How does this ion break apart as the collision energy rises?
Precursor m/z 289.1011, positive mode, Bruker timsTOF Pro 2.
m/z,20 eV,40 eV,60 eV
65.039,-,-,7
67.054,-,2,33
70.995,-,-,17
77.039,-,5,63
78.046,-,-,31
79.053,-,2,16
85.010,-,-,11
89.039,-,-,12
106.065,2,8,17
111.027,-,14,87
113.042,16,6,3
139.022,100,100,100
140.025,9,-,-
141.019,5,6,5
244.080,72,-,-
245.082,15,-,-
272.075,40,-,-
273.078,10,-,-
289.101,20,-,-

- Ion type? [M+H]+
- Which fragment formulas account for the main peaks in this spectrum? 272.075 C15H14NO2S+; 244.080 C14H14NOS+; 139.022 C7H7OS+; 113.042 C6H9S+; 111.027 C6H7S+; 106.065 C7H8N+; 89.039 C7H5+; 79.053 C6H7+
- Assigned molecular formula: C15H16N2O2S
- Annotation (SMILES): Cc1cc(C(=O)Nc2ccc(CC(N)=O)cc2)c(C)s1
